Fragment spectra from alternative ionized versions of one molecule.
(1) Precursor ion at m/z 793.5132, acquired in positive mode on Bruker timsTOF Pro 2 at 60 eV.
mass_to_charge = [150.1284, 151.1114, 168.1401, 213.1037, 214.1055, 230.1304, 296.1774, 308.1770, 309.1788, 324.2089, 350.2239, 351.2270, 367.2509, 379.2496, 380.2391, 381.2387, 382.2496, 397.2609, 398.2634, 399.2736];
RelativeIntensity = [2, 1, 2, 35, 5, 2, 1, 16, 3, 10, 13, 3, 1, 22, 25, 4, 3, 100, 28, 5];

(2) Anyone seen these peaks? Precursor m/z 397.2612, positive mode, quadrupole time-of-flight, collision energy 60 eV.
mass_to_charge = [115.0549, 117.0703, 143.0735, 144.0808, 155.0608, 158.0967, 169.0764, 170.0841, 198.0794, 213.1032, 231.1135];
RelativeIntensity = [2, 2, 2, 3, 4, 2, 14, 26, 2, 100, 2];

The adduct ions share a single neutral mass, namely 396.2530 from 793.5132 as [2M+H]+, 396.2539 from 397.2612 as [M+H]+.
Question: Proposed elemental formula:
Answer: C23H32N4O2
Question: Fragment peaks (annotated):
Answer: from the [2M+H]+ precursor, 397.2609 C23H33N4O2+, 379.2496 C23H31N4O+, 350.2239 C22H28N3O+, 308.1770 C19H22N3O+, 213.1037 C13H13N2O+
Question: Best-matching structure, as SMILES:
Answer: Cc1cc(C)cc(-n2nc(C(=O)N3CCCC(C4CC(N)CCO4)C3)cc2C)c1
